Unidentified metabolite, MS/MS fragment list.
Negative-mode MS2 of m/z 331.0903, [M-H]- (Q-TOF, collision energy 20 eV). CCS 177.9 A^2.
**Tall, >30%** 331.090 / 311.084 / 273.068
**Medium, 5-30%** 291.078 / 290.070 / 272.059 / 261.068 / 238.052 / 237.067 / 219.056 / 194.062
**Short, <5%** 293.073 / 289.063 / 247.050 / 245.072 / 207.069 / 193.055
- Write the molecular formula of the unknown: C17H14F2N2O3
- Structure, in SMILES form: O=C(NCC(F)(F)CO)c1ccc2noc(-c3ccccc3)c2c1
